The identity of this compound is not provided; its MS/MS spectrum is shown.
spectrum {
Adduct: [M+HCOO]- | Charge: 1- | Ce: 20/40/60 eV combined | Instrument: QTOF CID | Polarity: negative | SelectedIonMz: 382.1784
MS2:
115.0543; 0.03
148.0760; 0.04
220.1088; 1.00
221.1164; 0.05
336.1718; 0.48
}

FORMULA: C20H23N3O2
SMILES: O=C(NCc1ccnc(OCC2CC2)c1)NC1Cc2ccccc2C1
